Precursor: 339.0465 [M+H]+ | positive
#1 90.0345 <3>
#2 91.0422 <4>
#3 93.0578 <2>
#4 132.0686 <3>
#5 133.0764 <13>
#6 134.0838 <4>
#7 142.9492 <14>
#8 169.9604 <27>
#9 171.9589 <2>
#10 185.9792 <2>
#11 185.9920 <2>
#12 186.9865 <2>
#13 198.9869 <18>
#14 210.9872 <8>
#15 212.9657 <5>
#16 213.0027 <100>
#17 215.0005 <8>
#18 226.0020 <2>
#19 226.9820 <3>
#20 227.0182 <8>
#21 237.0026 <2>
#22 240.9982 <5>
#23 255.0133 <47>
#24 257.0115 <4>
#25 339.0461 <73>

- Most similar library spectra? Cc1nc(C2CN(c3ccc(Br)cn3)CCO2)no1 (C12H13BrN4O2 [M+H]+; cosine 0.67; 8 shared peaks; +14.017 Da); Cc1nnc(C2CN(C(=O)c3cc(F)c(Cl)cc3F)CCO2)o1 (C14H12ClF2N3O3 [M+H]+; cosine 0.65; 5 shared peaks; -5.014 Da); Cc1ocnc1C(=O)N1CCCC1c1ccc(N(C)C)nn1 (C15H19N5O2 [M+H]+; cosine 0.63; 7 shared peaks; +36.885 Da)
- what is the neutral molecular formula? C13H15BrN4O2
- Putative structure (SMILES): o1c(C)nnc1C1CN(c2ccc(Br)c(C)n2)CCO1
- Substance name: 4-(5-bromo-6-methylpyridin-2-yl)-2-(5-methyl-1,3,4-oxadiazol-2-yl)morpholine
- Which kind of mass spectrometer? Bruker timsTOF Pro 2
- Energy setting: 20/40/60 eV combined
